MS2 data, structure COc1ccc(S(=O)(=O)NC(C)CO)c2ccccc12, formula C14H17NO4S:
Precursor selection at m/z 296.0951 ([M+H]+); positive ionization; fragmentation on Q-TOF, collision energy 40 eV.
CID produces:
```
mz=72.044 intensity=3 annotation=C3H6NO+
mz=114.047 intensity=11 annotation=C9H6+
mz=115.055 intensity=2 annotation=C9H7+
mz=117.071 intensity=2 annotation=C9H9+
mz=127.055 intensity=29 annotation=C10H7+
mz=128.064 intensity=22
mz=130.040 intensity=3
mz=142.042 intensity=34 annotation=C10H6O+
mz=145.066 intensity=31 annotation=C10H9O+
mz=157.065 intensity=100 annotation=C11H9O+
mz=173.060 intensity=80
```
Collision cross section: 170.2
